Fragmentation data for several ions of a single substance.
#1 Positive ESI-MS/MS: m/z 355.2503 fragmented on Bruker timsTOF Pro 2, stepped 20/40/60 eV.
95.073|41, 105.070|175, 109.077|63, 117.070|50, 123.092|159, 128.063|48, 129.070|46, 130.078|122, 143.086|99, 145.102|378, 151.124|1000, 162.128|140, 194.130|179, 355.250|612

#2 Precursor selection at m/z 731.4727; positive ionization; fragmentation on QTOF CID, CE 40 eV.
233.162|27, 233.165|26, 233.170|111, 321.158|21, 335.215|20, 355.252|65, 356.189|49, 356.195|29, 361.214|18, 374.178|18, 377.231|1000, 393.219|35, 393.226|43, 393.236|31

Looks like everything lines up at 354.2430 from 355.2503 as [M+H]+, 354.2417 from 731.4727 as [2M+Na]+ neutral.
{"formula": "C21H30N4O", "fragments": "from the [M+H]+ precursor, 194.130 C10H16N3O+; 151.124 C9H15N2+; 145.102 C11H13+; 123.092 C7H11N2+; 105.070 C8H9+", "smiles": "Cc1ccc(CC2CN(C(=O)NC(C)Cc3c(C)nn(C)c3C)C2)cc1"}
